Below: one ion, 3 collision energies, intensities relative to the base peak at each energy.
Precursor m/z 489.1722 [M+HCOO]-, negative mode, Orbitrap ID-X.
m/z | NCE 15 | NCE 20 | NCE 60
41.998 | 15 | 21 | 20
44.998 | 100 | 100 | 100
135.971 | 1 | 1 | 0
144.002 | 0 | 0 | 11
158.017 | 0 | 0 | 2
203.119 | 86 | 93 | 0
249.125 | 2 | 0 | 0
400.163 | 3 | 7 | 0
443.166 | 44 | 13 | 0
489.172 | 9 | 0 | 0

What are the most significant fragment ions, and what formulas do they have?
443.166 C23H25ClFN4O2-; 203.119 C12H15N2O-; 144.002 C6H4ClFN-; 41.998 CNO-
State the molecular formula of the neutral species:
C23H26ClFN4O2
Proposed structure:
C(=O)(NC1CCN(c2ccc(Cl)c(F)c2)C1)N1CCC(C(N)=O)(c2ccccc2)CC1
